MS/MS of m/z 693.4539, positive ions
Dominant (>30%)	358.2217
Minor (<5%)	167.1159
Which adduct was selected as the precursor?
[2M+Na]+
Which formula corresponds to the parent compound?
C17H29N5O2
Annotated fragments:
358.2217 C17H29N5NaO2+, 167.1159 C7H16N2NaO+
Deduced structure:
CCC(C)NC(=O)C(C)NC(=O)Nc1ccc(N(CC)CC)nc1
Instrument:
Bruker timsTOF Pro 2
Which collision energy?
20/40/60 eV combined
Collision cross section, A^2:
283.6
